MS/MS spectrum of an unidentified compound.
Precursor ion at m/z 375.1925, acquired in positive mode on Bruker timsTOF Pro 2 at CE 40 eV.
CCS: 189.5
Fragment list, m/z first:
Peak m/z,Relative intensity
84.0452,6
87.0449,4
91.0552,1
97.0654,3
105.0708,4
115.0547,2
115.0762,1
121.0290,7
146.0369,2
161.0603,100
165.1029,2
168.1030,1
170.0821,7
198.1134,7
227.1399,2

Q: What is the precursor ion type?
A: [M+H]+
Q: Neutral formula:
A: C20H26N2O5
Q: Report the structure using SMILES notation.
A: COc1c(CNC(=O)N2CC(C)OC3(CCOCC3)C2)oc2ccccc12
